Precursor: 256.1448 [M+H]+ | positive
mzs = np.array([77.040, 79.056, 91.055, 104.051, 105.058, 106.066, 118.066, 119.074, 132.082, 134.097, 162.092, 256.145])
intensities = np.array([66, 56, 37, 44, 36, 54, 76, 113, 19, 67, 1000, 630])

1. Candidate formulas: C15H17N3O (+1.4 ppm), C13H22NO2P (-5.1 ppm), C8H14FN9 (+7.5 ppm); 10 CHNOPSFCl formulas within 10 ppm
2. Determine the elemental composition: C15H17N3O
3. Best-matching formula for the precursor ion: C15H18N3O+
4. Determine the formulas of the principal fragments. 162.092 C10H12NO+, 134.097 C9H12N+, 119.074 C8H9N+, 118.066 C8H8N+, 77.040 C6H5+
5. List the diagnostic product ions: 77.040 = phenyl
6. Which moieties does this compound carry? amide; aniline nitrogen; benzene ring; pyridine
7. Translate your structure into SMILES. CCN(C)c1ccc(C(=O)Nc2cccnc2)cc1
8. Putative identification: 4-[ethyl(methyl)amino]-N-(pyridin-3-yl)benzamide
9. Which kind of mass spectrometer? Bruker timsTOF Pro 2
10. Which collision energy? 20/40/60 eV combined
11. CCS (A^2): 167.4
